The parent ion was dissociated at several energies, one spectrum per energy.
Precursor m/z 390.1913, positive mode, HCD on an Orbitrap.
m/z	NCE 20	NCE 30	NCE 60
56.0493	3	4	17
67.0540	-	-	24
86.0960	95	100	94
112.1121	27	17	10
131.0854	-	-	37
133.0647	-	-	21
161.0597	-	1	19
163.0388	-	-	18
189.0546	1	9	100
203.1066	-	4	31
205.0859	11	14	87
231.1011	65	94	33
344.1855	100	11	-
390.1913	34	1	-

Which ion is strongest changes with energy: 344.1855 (C20H26NO4+) at the low end, 189.0546 (C11H9O3+) at the high end.
Which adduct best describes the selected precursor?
[M+H]+
Annotated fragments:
344.1855 C20H26NO4+, 231.1011 C14H15O3+, 205.0859 C12H13O3+, 203.1066 C13H15O2+, 189.0546 C11H9O3+, 163.0388 C9H7O3+, 161.0597 C10H9O2+, 133.0647 C9H9O+
Which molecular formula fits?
C21H27NO6
Structure, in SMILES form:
CCCc1cc(=O)oc2cc(OC(C)C(=O)NC(CC(C)C)C(=O)O)ccc12
